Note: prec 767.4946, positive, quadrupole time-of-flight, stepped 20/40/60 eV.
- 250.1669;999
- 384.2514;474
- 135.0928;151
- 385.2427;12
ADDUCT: [2M+H]+
FORMULA: C20H29N7O
GROUPS: amide; secondary amine; pyrrolidine; pyrazole; pyrimidine
SMILES: CNC(=O)c1nc(C)c(C)c(N2CCC(NC3CCCc4c3cnn4C)C2)n1
